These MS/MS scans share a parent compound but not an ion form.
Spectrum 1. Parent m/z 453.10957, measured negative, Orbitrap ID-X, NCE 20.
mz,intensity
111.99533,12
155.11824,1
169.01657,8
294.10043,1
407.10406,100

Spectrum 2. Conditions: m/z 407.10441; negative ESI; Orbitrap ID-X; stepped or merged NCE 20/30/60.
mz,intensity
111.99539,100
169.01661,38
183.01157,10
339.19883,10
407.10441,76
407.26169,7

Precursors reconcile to 408.1114 from 453.10957 as [M+HCOO]-, 408.1117 from 407.10441 as [M-H]-.
{"formula": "C19H22Cl2N4O2", "fragments": "from the [M+HCOO]- precursor, 407.10406 C19H21Cl2N4O2-, 169.01657 C7H6ClN2O-, 111.99533 C5H3ClN-", "smiles": "CC(C)CC(CN(C)C(=O)c1ccncc1Cl)NC(=O)c1ccncc1Cl"}
